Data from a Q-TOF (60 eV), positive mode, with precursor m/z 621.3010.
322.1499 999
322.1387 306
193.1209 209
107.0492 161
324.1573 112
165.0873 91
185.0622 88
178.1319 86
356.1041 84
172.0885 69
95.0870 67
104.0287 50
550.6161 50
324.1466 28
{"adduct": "[2M+Na]+", "formula": "C15H25NO3S", "smiles": "c1c(C)c(S(=O)(=O)NC(C)C)cc(C(C)C)c1OCC"}
